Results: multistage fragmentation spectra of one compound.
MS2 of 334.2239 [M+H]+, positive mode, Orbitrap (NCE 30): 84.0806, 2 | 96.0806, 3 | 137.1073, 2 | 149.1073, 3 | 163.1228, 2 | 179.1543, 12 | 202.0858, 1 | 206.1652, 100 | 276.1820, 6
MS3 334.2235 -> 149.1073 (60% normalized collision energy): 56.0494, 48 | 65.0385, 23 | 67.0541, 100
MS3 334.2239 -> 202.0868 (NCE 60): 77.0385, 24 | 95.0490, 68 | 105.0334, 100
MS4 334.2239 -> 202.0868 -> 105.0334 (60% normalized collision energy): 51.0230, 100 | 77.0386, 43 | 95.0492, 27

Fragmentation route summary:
C17H28N5O2+ -(C8H15N3O2)-> C9H13N2+
Formula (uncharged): C17H27N5O2. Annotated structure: COC(C)c1noc(CN2CCCN(C3CCC(C#N)C3)CC2)n1.
